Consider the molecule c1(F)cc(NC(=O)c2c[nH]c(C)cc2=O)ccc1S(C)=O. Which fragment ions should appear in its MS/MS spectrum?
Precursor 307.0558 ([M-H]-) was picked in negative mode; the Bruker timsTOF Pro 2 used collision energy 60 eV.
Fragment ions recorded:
[157.001, 1.00] "C6H4FNOS-"
[155.993, 0.21] "C6H3FNOS-"
[135.986, 0.06] "C6H2NOS-"
[125.028, 0.05]
[109.033, 0.35]
[107.991, 0.03]
[89.027, 0.11] "C6H3N-"
[88.019, 0.08] "C6H2N-"
